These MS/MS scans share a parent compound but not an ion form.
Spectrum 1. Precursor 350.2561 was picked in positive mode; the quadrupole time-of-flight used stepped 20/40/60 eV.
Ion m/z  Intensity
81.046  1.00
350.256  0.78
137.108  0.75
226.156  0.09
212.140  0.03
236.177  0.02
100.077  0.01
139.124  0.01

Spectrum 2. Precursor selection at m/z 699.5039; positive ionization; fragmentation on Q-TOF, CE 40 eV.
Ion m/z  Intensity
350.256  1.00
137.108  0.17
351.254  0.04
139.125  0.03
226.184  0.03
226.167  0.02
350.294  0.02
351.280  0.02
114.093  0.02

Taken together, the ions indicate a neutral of 349.2488 from 350.2561 as [M+H]+; 349.2483 from 699.5039 as [2M+H]+.
FORMULA	C18H31N5O2
FRAGMENTS	from the [2M+H]+ precursor, 350.256 C18H32N5O2+, 137.108 C8H13N2+
SMILES	C1NC(C(=O)N2CCN(Cc3cnn(C(C)(C)C)c3)CC2)CC1OC
NAME	1-[(1-tert-butyl-1H-pyrazol-4-yl)methyl]-4-[(2R,4S)-4-methoxypyrrolidine-2-carbonyl]piperazine
